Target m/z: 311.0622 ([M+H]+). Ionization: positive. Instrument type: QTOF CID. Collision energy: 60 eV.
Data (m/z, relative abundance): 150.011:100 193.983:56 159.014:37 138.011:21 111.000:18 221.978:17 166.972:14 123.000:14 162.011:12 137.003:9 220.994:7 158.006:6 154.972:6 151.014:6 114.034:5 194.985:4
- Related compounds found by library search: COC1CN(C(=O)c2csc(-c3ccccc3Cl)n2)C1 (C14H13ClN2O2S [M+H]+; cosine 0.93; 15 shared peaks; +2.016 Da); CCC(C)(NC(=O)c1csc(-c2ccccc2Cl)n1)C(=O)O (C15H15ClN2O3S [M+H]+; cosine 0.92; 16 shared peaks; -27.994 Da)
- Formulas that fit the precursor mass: C7H15ClN8S2 (-0.1 ppm), C14H15ClN2O2S (+2.1 ppm), C7H15ClF3N4O2P (-7.7 ppm), C8H15Cl2F3N4O (-8.3 ppm); 84 CHNOPSFCl formulas within 10 ppm
- Give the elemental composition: C14H15ClN2O2S
- Looking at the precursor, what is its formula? C14H16ClN2O2S+
- Any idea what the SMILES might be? CCC(CO)NC(=O)c1csc(-c2ccc(Cl)cc2)n1
